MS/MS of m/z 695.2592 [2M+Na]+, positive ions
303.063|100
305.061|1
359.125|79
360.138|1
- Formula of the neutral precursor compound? C16H21ClN4O2
- Which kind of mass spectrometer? Bruker timsTOF Pro 2
- Which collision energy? 60 eV
- Collision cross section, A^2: 268.9
